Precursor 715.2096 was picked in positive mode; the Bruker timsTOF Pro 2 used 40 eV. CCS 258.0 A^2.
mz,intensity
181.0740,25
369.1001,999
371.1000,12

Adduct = [2M+Na]+
Formula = C16H18N4O3S
Rdbe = 10
Name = 3-({[1-(3-methylphenyl)-1H-imidazol-2-yl]sulfonyl}methyl)-5-(propan-2-yl)-1,2,4-oxadiazole
Smiles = c1ccc(C)cc1-n1ccnc1S(=O)(=O)Cc1noc(C(C)C)n1
